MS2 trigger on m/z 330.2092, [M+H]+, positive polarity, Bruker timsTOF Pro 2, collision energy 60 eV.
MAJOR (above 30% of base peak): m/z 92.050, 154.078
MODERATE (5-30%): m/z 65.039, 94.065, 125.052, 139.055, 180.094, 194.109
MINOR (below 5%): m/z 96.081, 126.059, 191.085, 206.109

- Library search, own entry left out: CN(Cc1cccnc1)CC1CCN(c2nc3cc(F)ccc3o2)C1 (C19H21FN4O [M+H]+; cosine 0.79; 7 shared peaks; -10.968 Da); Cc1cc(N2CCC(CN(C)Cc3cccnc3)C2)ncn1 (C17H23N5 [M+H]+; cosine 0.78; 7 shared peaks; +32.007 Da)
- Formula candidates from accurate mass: C18H24FN5 (+1.1 ppm), C17H31NO3S (-1.6 ppm), C15H30F3NOS (+5.8 ppm), C13H27N7OS (+6.5 ppm), C20H27NO3 (+8.6 ppm); 18 CHNOPSFCl formulas within 10 ppm
- Formula: C18H24FN5
- Substructure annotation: tertiary amine, pyridine, pyrrolidine, pyrimidine, aryl fluoride
- SMILES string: CCc1ncnc(N2CCC(CN(C)Cc3cccnc3)C2)c1F
